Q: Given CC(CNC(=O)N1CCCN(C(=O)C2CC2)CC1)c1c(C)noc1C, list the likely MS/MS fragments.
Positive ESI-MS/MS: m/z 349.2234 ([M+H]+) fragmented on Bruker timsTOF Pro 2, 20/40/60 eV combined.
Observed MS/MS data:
dominant [above 30% of base peak]	101.1082 [C5H13N2+],127.0877 [C6H11N2O+],169.1346 [C9H17N2O+],349.2241 [C18H29N4O3+]
intermediate [5-30%]	69.0340 [C4H5O+],126.0923 [C7H12NO+],195.1133 [C10H15N2O2+]
minor [below 5%]	84.0813 [C5H10N+],98.0610 [C5H8NO+],99.0929 [C5H11N2+],281.1986 [C14H25N4O2+]
